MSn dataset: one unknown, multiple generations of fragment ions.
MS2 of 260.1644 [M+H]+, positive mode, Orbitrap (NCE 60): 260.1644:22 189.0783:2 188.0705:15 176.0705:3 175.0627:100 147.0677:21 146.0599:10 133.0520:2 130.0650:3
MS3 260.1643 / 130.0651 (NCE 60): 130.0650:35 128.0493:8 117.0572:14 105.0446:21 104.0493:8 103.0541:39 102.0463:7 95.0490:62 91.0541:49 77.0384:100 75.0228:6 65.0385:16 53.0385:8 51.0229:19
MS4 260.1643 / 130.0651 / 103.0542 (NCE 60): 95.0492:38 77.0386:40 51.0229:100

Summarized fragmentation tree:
C16H22NO2+, minus C7H14O2 gives C9H8N+, minus CHN gives C8H7+
formula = C16H21NO2
class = Organoheterocyclic compounds > Quinolines and derivatives
name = 2-HEPTYL-3-HYDROXY-4-QUINOLONE
smiles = O=c1c(O)c(CCCCCCC)[nH]c2ccccc12
main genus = Pseudomonas
